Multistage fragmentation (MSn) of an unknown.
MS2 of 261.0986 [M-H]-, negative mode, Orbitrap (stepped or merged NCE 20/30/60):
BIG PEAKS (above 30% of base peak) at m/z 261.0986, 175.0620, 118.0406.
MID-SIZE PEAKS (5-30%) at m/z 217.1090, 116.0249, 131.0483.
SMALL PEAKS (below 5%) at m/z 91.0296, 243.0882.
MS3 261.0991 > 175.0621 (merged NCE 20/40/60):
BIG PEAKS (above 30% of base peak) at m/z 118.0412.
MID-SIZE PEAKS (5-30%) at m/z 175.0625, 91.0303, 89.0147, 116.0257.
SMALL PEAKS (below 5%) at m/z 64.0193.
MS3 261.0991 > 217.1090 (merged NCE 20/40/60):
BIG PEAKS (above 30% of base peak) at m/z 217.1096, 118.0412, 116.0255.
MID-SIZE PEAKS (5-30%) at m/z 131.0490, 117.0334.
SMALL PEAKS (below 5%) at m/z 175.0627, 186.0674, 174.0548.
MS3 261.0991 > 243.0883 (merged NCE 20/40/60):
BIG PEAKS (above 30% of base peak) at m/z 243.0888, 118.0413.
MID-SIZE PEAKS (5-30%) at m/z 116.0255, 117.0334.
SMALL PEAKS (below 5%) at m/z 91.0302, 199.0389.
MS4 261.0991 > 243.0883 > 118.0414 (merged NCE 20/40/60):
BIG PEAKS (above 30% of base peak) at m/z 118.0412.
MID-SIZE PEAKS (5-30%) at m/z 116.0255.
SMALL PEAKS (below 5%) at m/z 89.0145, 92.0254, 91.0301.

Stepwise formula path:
C12H13N4O3- -(C4H6O2)-> C8H7N4O-
C12H13N4O3- -(CO2)-> C11H13N4O-
C12H13N4O3- -(H2O)-> C12H11N4O2- -(C6H7NO2)-> C6H4N3-
1. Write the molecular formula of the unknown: C12H14N4O3
2. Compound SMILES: C(CCC(=O)O)N(C)C(=O)c1ncnc2[nH]ccc12
3. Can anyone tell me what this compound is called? 4-[methyl(7H-pyrrolo[2,3-d]pyrimidine-4-carbonyl)amino]butanoic acid
